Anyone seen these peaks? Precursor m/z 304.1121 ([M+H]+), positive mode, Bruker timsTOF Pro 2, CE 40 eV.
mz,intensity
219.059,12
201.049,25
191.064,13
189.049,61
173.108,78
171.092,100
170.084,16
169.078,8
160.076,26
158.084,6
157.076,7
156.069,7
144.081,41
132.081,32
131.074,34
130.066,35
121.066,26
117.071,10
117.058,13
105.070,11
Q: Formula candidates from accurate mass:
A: C13H11F2N7 (+1.4 ppm), C15H17N3O2S (+2.2 ppm), C14H22ClNO2S (-3.8 ppm), C13H19FNO4P (+4.1 ppm), C9H19F2N3O4S (-5.3 ppm); 44 CHNOPSFCl formulas within 10 ppm
Q: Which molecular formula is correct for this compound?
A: C15H17N3O2S
Q: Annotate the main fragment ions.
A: 201.049 C11H9N2S+; 189.049 C10H9N2S+; 173.108 C11H13N2+; 171.092 C11H11N2+; 170.084 C11H10N2+
Q: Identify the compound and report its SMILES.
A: Cc1cccc(-n2ccnc2S(=O)(=O)CCCC#N)c1C
